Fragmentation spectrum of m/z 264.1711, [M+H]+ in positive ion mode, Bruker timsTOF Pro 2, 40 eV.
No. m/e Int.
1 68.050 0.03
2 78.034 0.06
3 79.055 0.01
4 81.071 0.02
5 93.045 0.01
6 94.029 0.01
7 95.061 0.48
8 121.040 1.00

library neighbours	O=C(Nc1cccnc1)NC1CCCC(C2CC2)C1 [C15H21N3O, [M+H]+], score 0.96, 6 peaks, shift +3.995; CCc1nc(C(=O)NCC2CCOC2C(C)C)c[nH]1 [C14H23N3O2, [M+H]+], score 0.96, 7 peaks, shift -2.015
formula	C14H21N3O2
precursor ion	C14H22N3O2+
fragments	121.040 C6H5N2O+; 95.061 C5H7N2+; 78.034 C5H4N+
groups	urea; pyridine
smiles	CCOC1CC(NC(=O)Nc2cccnc2)C1(C)C
name	3-(3-ethoxy-2,2-dimethylcyclobutyl)-1-(pyridin-3-yl)urea
